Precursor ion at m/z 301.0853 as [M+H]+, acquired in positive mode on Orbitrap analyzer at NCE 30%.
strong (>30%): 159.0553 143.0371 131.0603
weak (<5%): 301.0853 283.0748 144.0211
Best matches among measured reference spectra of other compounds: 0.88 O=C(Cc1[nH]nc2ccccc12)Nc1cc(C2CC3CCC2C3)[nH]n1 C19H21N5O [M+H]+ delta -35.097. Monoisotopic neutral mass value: 300.0778. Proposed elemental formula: C15H13ClN4O. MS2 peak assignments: 159.0553 C9H7N2O+; 143.0371 C6H8ClN2+; 131.0603 C8H7N2+. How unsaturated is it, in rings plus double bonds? 11. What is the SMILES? Clc1ccnc(CNC(=O)Cc2c[nH]c3ncccc23)c1.
